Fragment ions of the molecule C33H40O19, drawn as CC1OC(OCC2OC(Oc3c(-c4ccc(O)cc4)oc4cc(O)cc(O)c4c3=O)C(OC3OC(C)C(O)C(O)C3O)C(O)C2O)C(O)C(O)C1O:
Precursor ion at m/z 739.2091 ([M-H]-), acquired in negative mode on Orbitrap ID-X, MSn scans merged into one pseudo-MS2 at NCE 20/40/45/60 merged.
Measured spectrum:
107.0139 65
129.0346 141
132.0217 50
157.0295 48
169.0295 48
182.0373 94
183.0450 177
185.0243 193
199.0400 55
211.0400 187
213.0193 68
227.0348 773
255.0297 999
256.0376 46
284.0323 590
285.0403 117
